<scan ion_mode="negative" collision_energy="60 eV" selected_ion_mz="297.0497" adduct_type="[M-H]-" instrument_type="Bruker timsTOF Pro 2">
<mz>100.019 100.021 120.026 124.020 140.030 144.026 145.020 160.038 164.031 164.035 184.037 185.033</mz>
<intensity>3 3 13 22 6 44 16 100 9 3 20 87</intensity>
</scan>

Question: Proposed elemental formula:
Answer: C13H9F3N2O3
Question: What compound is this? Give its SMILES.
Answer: Cc1cc(=O)c(C(=O)O)nn1-c1cccc(C(F)(F)F)c1
